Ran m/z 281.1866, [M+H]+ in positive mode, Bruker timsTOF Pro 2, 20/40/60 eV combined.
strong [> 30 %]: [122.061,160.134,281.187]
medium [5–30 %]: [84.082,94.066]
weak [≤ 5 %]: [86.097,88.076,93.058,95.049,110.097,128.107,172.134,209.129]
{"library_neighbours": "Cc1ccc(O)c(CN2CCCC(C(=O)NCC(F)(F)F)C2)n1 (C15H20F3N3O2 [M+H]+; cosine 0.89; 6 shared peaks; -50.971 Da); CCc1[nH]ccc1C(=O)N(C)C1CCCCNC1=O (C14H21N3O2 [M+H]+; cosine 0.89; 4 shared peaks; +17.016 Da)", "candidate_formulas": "C12H25FN2O4 (-1.8 ppm), C15H24N2O3 (+2.3 ppm), C13H26F2N2S (+3.0 ppm), C9H25N6O2P (+5.9 ppm), C15H24F4 (-7.5 ppm); 13 CHNOPSFCl formulas within 10 ppm", "formula": "C15H24N2O3", "fragments": "172.134 C9H18NO2+, 160.134 C8H18NO2+, 122.061 C7H8NO+, 94.066 C6H8N+, 84.082 C5H10N+", "smiles": "COCC1CN(Cc2nc(C)ccc2O)CC(C)(C)O1"}
